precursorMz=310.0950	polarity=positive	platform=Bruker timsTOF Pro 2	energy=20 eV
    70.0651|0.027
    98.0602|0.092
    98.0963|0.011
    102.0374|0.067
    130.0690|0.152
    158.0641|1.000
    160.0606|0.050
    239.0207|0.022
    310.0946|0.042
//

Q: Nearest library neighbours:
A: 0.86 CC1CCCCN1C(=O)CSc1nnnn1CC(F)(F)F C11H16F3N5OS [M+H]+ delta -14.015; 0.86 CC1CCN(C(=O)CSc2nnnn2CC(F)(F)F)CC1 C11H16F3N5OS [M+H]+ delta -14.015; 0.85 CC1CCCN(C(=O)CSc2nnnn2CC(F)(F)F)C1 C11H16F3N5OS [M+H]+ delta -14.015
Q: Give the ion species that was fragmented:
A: [M+H]+
Q: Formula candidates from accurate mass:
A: C10H14F3N5OS (+2.0 ppm), C8H19F3N3O2PS (-3.4 ppm), C13H13F2N5S (+5.7 ppm), C9H16FN5O4S (-9.6 ppm); 51 CHNOPSFCl formulas within 10 ppm
Q: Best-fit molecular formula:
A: C10H14F3N5OS
Q: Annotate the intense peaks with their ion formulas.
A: 158.0641 C7H12NOS+; 130.0690 C6H12NS+; 98.0602 C5H8NO+
Q: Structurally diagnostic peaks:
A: 70.0651 = pyrrolinium (proline/pyrrolidine immonium)
Q: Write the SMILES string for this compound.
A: CC(Sc1nnnn1CC(F)(F)F)C(=O)N1CCCC1
